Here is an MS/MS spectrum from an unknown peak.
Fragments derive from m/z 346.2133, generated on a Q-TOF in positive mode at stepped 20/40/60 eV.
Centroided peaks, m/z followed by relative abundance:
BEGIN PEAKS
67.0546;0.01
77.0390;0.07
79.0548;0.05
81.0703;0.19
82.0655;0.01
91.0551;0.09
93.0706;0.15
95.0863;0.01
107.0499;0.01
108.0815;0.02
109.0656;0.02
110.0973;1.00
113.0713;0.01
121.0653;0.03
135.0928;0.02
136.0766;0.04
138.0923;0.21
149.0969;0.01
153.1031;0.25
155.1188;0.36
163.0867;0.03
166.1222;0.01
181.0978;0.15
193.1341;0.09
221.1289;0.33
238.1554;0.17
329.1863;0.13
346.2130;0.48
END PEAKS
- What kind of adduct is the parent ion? [M+H]+
- Which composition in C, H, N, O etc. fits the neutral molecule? C19H27N3O3
- Report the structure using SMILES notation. Cc1cccc(OCC(C)NC(=O)N2CC3CCCC3(C(N)=O)C2)c1
- Which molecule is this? rac-(3aR,6aR)-N2-[1-(3-methylphenoxy)propan-2-yl]-octahydrocyclopenta[c]pyrrole-2,3a-dicarboxamide
